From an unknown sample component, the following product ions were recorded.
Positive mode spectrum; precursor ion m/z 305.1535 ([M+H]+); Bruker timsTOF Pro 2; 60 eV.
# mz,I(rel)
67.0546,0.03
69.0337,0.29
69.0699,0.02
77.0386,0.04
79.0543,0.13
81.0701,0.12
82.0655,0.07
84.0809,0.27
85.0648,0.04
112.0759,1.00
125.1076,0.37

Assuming [M+H]+, what neutral mass results? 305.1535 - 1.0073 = 304.1462 Da.
Taking C13H24N2O4S from the 29 candidates at 10 ppm (+1.8 ppm error, RDBE 3).
Taking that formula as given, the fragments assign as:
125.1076 C7H13N2+, loss of C6H12O4S
112.0759 C6H10NO+, loss of C7H15NO3S
85.0648 C5H9O+, loss of C8H16N2O3S
84.0809 C5H10N+, loss of C8H15NO4S
82.0655 C5H8N+, loss of C8H17NO4S
81.0701 C6H9+, loss of C7H16N2O4S
79.0543 C6H7+, loss of C7H18N2O4S
69.0337 C4H5O+, loss of C9H20N2O3S
Bond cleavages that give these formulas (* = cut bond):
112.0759 *CCN1CCCC1=O
85.0648 *C1CCC(C)O1
These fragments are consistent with N-methyl-1-(5-methyloxolan-2-yl)-N-[2-(2-oxopyrrolidin-1-yl)ethyl]methanesulfonamide, C13H24N2O4S (O1C(C)CCC1CS(=O)(=O)N(C)CCN1CCCC1=O).
